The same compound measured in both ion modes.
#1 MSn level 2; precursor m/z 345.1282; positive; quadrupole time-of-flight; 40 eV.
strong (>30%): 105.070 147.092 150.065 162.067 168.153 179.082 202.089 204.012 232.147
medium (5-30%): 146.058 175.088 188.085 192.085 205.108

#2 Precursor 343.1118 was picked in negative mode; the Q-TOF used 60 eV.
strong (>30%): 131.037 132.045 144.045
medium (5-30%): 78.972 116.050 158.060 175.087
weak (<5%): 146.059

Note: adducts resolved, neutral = 344.1209 from 345.1282 as [M+H]+, 344.1191 from 343.1118 as [M-H]-.
Formula	C18H20N2O3S
Fragments	from the [M-H]- precursor, 175.087 C10H11N2O-, 144.045 C9H6NO-, 132.045 C8H6NO-, 131.037 C8H5NO-, 116.050 C8H6N-
Smiles	c1cccc2c1N(CCNS(=O)(=O)Cc1cccc(C)c1)C(=O)C2
